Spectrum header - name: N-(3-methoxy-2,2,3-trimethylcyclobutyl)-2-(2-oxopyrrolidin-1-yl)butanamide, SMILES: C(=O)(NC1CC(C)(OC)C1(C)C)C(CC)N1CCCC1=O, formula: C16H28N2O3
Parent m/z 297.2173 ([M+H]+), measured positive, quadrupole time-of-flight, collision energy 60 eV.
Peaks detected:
m/z 69.034/0.08(C4H5O+)  98.061/0.04(C5H8NO+)  98.097/0.20(C6H12N+)  126.092/1.00(C7H12NO+)
